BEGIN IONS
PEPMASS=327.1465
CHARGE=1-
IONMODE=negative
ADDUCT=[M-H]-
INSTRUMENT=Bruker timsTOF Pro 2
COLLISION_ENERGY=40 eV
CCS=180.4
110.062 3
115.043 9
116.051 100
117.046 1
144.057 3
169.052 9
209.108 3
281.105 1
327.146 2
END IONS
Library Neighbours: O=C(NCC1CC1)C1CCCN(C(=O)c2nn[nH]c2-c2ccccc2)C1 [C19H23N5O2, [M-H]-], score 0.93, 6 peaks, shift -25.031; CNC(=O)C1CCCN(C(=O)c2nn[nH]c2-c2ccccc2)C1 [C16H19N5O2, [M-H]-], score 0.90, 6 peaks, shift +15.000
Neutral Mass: 328.1535
Formula: C17H20N4O3
Precursor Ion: C17H19N4O3-
Smiles: c1ccc(-c2[nH]nnc2C(=O)N2CCCC(C(=O)OCC)C2)cc1
